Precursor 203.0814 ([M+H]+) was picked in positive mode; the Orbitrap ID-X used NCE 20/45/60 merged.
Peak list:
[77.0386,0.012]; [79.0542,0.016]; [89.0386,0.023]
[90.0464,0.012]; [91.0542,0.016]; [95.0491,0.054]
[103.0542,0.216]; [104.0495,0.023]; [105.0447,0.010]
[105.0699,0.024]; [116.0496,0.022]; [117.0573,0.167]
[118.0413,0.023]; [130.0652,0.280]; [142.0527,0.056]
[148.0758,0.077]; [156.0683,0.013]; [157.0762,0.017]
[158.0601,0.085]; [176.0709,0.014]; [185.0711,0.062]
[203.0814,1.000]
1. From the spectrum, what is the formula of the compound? C11H10N2O2
2. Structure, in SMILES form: Cc1ccc(-n2ccnc2)c(C(=O)O)c1
